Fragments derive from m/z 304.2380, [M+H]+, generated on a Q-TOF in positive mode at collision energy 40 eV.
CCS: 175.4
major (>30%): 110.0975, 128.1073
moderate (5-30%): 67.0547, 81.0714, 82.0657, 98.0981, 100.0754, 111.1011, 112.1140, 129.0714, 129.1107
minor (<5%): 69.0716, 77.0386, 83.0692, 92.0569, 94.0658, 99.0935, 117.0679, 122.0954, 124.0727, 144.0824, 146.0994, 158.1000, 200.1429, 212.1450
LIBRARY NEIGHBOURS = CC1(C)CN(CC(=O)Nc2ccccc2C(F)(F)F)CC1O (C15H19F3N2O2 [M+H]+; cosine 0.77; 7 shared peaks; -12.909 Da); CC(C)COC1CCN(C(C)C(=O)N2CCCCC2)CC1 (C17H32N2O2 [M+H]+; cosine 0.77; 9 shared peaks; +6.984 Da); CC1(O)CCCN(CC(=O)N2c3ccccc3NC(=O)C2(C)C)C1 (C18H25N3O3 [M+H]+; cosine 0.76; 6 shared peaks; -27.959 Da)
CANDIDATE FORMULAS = C18H29N3O (-1.1 ppm), C11H26FN9 (+4.0 ppm), C15H30FN3O2 (-4.9 ppm), C16H34NO2P (-6.6 ppm), C17H34ClNO (-7.2 ppm)
FORMULA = C18H29N3O
SMILES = NCC1CN(CC2(O)CCCNCC2)CC1c1ccccc1
